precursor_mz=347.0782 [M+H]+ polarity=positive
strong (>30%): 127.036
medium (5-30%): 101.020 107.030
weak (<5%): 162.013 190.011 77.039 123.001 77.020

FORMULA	C16H12F2N4OS
SMILES	CN(Cc1ccc(F)c(F)c1)C(=O)c1csc(-c2cnccn2)n1
INSTRUMENT	Bruker timsTOF Pro 2
COLLISION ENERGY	60 eV
CCS	177.5
